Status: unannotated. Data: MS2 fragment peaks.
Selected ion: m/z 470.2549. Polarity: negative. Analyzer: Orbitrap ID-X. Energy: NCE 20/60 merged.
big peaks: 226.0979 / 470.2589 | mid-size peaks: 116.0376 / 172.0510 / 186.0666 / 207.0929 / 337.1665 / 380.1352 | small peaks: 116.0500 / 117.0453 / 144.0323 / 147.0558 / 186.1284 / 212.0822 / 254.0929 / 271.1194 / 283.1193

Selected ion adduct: [M-H]-. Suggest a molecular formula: C28H33N5O2. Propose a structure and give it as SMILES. CC1Cc2ccccc2N1C1CCN(C(=O)C2CCCN(C(=O)c3ccc4[nH]ncc4c3)C2)CC1.
